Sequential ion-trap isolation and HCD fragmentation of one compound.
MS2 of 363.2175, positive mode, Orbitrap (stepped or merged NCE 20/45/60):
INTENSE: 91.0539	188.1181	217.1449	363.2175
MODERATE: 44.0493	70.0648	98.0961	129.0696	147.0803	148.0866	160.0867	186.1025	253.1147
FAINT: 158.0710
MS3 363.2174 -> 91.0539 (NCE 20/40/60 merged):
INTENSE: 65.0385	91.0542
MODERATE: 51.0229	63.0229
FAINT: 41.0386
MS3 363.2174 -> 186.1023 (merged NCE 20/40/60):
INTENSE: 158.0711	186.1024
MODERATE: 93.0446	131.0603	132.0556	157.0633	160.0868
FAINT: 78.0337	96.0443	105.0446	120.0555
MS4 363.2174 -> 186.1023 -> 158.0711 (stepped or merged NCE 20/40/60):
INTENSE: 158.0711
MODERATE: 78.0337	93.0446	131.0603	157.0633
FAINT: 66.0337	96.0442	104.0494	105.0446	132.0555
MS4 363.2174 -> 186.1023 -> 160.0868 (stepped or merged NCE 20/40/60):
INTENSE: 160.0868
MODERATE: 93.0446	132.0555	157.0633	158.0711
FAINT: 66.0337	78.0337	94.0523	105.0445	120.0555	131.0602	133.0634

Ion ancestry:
C22H27N4O+ -(C15H20N4O)-> C7H7+
C22H27N4O+ -(C11H15NO)-> C11H12N3+ -(C2H4)-> C9H8N3+
C22H27N4O+ -(C11H15NO)-> C11H12N3+ -(C2H2)-> C9H10N3+
{"adduct": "[M+H]+", "formula": "C22H26N4O", "name": "1-(3-{3-ETHYL-3H-IMIDAZO[4,5-B]PYRIDIN-2-YL}PYRROLIDIN-1-YL)-4-PHENYLBUTAN-1-ONE", "smiles": "CCn1c(C2CCN(C(=O)CCCc3ccccc3)C2)nc2cccnc21"}
